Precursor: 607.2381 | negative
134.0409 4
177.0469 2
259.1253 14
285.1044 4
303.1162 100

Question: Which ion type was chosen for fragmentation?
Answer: [2M-H]-
Question: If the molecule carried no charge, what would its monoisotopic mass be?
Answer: 304.1223
Question: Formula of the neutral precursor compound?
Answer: C16H17FN2O3
Question: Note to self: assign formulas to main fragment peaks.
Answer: 285.1044 C16H14FN2O2-, 259.1253 C15H16FN2O-, 134.0409 C8H5FN-
Question: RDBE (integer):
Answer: 9
Question: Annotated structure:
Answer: O=C(O)CC1CCN(C(=O)c2cc3c(F)cccc3[nH]2)CC1
Question: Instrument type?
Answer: Bruker timsTOF Pro 2
Question: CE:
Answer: 20/40/60 eV combined
Question: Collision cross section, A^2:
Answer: 237.8
